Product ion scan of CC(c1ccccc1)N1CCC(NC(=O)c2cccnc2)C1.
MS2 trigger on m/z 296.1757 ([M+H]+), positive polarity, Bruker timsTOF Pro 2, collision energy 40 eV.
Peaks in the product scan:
70.0654 = 0.093 (C4H8N+); 77.0390 = 0.073 (C6H5+); 79.0545 = 0.084 (C6H7+); 103.0547 = 0.075 (C8H7+); 105.0703 = 1.000 (C8H9+)
106.0290 = 0.191 (C6H4NO+); 192.1139 = 0.069 (C10H14N3O+)
CCS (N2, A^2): 172.4
